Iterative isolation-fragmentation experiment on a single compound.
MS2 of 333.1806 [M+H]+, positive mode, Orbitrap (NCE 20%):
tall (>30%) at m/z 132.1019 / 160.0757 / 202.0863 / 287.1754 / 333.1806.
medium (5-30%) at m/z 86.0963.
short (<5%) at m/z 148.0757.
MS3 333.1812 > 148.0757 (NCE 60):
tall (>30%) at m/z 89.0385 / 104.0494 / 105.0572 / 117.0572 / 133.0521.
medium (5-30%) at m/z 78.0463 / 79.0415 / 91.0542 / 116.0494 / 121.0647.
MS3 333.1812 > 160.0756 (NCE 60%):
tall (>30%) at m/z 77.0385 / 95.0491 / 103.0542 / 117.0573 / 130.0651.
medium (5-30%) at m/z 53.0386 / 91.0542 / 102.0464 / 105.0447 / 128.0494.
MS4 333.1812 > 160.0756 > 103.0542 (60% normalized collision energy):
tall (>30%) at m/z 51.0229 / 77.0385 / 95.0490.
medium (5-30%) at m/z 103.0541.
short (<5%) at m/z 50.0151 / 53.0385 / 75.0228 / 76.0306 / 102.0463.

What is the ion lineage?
C18H25N2O4+ -(C9H15NO3)-> C9H10NO+
C18H25N2O4+ -(C8H15NO3)-> C10H10NO+ -(C2H3NO)-> C8H7+
Which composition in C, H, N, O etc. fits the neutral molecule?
C18H24N2O4
Name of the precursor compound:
(2S)-2-))3-(7-Methoxy-1H-indol-1-YL)propanoyl(amino-4-methylpentanoic acid
SMILES:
C(C)(C)CC(NC(=O)CCn1ccc2cccc(OC)c21)C(=O)O
